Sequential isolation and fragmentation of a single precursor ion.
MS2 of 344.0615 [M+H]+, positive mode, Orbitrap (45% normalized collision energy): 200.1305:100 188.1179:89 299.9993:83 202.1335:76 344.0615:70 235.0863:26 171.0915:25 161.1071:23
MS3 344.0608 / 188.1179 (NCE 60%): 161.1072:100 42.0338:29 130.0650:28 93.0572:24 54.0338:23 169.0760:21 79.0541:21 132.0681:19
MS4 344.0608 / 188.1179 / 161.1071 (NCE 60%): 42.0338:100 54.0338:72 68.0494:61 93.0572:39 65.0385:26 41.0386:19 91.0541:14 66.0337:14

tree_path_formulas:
C13H19IN3+, minus C2H5I gives C11H14N3+, minus CHN gives C10H13N2+
1. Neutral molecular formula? C13H18IN3
2. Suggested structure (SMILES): CCC(CC)c1cc(C)nc2c(I)c(C)nn12
